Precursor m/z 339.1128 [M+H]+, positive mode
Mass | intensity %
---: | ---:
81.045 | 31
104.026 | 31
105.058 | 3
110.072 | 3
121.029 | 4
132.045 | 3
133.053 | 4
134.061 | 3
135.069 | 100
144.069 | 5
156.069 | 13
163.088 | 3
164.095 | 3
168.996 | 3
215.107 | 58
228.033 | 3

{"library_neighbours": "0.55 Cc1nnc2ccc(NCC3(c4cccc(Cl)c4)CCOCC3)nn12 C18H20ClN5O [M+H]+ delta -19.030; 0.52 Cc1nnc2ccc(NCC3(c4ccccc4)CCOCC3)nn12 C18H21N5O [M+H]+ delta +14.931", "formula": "C14H18N4O4S", "smiles": "c1cc(S(=O)(=O)N(C)OC)ccc1C(=O)N(C)Cc1ncc[nH]1", "instrument": "Bruker timsTOF Pro 2", "collision_energy": "40 eV", "ccs": "187.3"}
